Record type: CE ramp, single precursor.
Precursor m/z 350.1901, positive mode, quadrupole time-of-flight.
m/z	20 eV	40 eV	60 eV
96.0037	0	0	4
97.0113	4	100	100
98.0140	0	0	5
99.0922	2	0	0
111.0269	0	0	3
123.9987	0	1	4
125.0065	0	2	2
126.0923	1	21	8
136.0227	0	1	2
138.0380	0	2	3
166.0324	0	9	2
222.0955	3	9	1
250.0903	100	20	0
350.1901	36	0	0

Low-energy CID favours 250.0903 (C13H16NO2S+), whereas high-energy CID favours 97.0113 (C5H5S+).
Question: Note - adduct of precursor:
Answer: [M+H]+
Question: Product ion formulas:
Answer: 250.0903 C13H16NO2S+; 126.0923 C7H12NO+; 97.0113 C5H5S+
Question: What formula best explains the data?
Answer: C18H27N3O2S
Question: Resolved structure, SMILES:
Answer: CN1CCN(Cc2ccc(C(=O)N3CCOC4CCCC43)s2)CC1
